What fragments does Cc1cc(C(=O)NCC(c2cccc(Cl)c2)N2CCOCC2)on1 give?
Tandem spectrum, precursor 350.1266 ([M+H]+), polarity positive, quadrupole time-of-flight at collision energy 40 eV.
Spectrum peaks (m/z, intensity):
263.059 16; 220.054 4; 180.023 3; 165.011 4; 162.011 3; 153.034 3; 137.015 2; 110.024 100; 88.076 12; 82.030 18
Ion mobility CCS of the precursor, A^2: 183.8
